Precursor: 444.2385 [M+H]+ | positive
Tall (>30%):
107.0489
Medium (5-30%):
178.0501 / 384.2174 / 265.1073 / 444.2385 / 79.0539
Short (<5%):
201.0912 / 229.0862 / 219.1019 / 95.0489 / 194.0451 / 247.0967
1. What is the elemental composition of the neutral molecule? C25H33NO6
2. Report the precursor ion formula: C25H34NO6+
3. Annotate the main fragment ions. 384.2174 C23H30NO4+, 201.0912 C13H13O2+, 178.0501 C9H8NO3+, 107.0489 C7H7O+, 79.0539 C6H7+
4. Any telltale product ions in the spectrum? 107.0489 = hydroxybenzyl
5. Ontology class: Organoheterocyclic compounds > Isoindoles and derivatives > Isoindoles
6. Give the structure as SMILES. CC(=O)OC1CC2(C)C(CCC(C)C23Cc2c(O)cc4c(c2O3)CNC4=O)C(C)(C)C1O
7. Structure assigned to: Stachyin A
8. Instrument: Orbitrap ID-X
9. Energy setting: stepped or merged NCE 15/20/60
